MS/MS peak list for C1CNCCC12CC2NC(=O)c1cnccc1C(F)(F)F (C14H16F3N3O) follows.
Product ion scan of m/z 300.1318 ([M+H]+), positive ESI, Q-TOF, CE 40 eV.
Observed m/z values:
81.0704:8[C6H9+] 93.0705:5 95.0734:5[C6H9N+] 110.0971:35[C7H12N+] 146.0214:47[C6H3F3N+] 148.0372:5[C6H5F3N+] 174.0164:100[C7H3F3NO+] 271.1056:5[C13H14F3N2O+]
Collision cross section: 163.0
